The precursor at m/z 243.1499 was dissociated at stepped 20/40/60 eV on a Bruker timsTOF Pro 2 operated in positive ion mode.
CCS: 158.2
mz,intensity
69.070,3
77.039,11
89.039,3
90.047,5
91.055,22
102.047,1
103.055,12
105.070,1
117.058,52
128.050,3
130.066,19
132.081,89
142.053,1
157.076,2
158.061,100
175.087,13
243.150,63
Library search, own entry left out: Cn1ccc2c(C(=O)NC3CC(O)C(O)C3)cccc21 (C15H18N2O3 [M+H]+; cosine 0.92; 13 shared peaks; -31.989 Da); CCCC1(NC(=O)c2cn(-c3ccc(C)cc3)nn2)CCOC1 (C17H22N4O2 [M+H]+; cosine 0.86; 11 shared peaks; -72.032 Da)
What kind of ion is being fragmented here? [M+H]+
Deduce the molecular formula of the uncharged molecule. C15H18N2O
Identify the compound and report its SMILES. Cn1cc(C(=O)NC2CCCC2)c2ccccc21
